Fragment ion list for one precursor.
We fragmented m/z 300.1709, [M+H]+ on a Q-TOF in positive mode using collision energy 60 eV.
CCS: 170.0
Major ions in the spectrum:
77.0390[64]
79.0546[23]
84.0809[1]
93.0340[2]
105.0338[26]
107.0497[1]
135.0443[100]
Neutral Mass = 299.1634
Precursor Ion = C17H22N3O2+
Fragments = 135.0443 C8H7O2+; 105.0338 C7H5O+; 79.0546 C6H7+; 77.0390 C6H5+
Diagnostic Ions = 77.0390 = phenyl
Formula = C17H21N3O2
Rdbe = 9
Groups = tertiary amine, benzene ring, piperidine, pyrazole
Smiles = Cc1cnn(C2CCCN(Cc3cccc4c3OCO4)C2)c1
Name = 1-[(1,3-dioxaindan-4-yl)methyl]-3-(4-methyl-1H-pyrazol-1-yl)piperidine
